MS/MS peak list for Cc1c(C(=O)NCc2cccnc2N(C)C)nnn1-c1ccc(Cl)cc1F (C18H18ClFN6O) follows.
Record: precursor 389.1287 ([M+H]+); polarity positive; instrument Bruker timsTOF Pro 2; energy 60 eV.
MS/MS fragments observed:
mass	norm. int.	label
65.0387	6
92.0498	100	C6H6N+
94.0652	7	C6H8N+
108.0690	4
108.0807	5
118.0656	4	C8H8N+
119.0615	4
120.0682	3
121.0758	4	C7H9N2+
123.0921	14	C7H11N2+
135.0922	50	C8H11N2+
170.0169	15
182.0167	4
Collision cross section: 199.1
